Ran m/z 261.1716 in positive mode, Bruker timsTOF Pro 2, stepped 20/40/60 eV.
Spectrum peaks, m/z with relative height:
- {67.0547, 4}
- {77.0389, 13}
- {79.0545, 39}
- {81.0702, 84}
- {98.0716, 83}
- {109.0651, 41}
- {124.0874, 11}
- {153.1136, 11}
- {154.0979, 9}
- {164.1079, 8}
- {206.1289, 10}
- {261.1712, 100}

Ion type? [M+H]+. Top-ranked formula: C14H20N4O. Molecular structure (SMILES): Cc1nc(C)n(C2CN(C(=O)C3CC3C3CC3)C2)n1. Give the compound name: 1-{1-[(1R,2S)-[1,1'-bi(cyclopropane)]-2-carbonyl]azetidin-3-yl}-3,5-dimethyl-1H-1,2,4-triazole.
